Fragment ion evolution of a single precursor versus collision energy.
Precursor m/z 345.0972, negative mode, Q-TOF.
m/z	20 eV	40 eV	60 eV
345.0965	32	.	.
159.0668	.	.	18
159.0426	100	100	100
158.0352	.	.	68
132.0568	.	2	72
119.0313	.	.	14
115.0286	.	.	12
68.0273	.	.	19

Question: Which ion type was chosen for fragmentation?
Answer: [M-H]-
Question: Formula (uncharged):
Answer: C17H13F3N4O
Question: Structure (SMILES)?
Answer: O=C(Cc1ccccc1C(F)(F)F)Nc1cccc(-n2cnnc2)c1
